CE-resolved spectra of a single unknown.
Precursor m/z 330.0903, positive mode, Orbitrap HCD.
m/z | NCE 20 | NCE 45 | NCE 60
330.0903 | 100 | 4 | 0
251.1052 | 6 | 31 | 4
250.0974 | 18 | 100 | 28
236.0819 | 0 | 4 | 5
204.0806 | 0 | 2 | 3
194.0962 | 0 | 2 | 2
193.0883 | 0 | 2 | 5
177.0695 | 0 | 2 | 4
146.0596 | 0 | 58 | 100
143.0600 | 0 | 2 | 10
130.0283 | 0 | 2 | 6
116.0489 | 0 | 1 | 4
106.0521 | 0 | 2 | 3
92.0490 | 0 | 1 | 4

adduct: [M+H]+
fragments: 251.1052 C15H13N3O+; 250.0974 C15H12N3O+
formula: C16H15N3O3S
smiles: Cc1nn(-c2ccc(NS(C)(=O)=O)cc2)c(=O)c2ccccc12
name: N-[4-(4-methyl-1-oxophthalazin-2(1H)-yl)phenyl]methanesulfonamide
